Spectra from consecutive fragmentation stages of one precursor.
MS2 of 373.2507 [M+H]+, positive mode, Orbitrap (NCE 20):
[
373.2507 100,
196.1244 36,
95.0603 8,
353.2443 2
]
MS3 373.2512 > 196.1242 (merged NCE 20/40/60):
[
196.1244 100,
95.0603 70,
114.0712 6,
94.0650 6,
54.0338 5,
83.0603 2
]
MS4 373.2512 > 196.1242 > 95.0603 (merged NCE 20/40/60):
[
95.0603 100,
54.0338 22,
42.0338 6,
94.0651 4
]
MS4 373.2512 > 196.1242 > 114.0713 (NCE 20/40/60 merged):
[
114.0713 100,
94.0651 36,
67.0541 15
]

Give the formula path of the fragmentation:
C20H30FN6+ -(C10H15N3)-> C10H15FN3+ -(C5H8FN)-> C5H7N2+
C20H30FN6+ -(C10H15N3)-> C10H15FN3+ -(C4H6N2)-> C6H9FN+
{"formula": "C20H29FN6", "smiles": "C1(CN(C)c2nc(C)nc3c2CCCC3)CC(F)CN1Cc1nccn1C"}
